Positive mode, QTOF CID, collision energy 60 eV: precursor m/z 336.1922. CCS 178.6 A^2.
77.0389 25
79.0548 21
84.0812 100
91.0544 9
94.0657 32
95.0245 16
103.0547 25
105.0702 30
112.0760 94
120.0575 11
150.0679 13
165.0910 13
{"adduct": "[M+H]+", "neutral_mass": "335.1845", "candidate_formulas": "C17H31ClFNS (-0.2 ppm), C17H25N3O4 (+1.2 ppm), C10H22FN9O3 (+5.8 ppm), C13H21N9O2 (+9.3 ppm); 27 CHNOPSFCl formulas within 10 ppm", "formula": "C17H25N3O4", "fragments": "112.0760 C6H10NO+; 105.0702 C8H9+; 94.0657 C6H8N+; 84.0812 C5H10N+; 77.0389 C6H5+", "groups": "amide, methoxy, urea, benzene ring, piperidine", "smiles": "COc1ccc(CCNC(=O)N2CCC(C(N)=O)CC2)c(OC)c1", "name": "N1-[2-(2,4-dimethoxyphenyl)ethyl]piperidine-1,4-dicarboxamide"}
